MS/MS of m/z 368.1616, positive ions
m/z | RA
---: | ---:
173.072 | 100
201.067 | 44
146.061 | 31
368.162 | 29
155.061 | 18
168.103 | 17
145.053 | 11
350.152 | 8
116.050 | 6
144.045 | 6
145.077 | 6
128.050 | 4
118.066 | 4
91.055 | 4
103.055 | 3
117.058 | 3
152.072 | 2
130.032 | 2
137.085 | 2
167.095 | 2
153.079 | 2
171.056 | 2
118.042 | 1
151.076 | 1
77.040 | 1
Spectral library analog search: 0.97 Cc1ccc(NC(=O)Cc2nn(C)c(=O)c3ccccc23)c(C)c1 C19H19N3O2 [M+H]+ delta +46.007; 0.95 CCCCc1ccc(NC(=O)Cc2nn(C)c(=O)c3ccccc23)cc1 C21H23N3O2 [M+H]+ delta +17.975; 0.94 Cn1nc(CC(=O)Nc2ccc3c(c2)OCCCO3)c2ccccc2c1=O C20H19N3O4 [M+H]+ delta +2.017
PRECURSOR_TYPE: [M+H]+
What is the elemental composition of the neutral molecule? C20H21N3O4
Give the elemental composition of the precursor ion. C20H22N3O4+
Which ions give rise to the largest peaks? 201.067 C11H9N2O2+; 173.072 C10H9N2O+; 168.103 C9H14NO2+; 155.061 C10H7N2+; 146.061 C9H8NO+
What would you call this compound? N-(4,5-dimethoxy-2-methylphenyl)-2-(3-methyl-4-oxo-3,4-dihydrophthalazin-1-yl)acetamide
Elucidated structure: c1(C)cc(OC)c(OC)cc1NC(=O)Cc1nn(C)c(=O)c2ccccc12
MS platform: Bruker timsTOF Pro 2
Which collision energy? 20/40/60 eV combined
CCS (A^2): 191.5
